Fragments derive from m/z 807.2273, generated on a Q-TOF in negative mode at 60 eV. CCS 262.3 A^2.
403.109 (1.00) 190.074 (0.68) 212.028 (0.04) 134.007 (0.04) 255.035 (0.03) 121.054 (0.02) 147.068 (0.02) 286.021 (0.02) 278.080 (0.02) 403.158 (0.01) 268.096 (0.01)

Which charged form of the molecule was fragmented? [2M-H]-
Which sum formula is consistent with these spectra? C19H16N8OS
Write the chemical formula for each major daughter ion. 403.109 C19H15N8OS-, 255.035 C12H7N4OS-, 190.074 C8H8N5O-, 134.007 C7H4NS-
Q: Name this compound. N-[3-(5-amino-4-cyano-1H-pyrazol-3-yl)propyl]-3-(1,3-benzothiazol-2-yl)pyrazine-2-carboxamide
Inferred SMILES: c1(N)[nH]nc(CCCNC(=O)c2nccnc2-c2nc3ccccc3s2)c1C#N
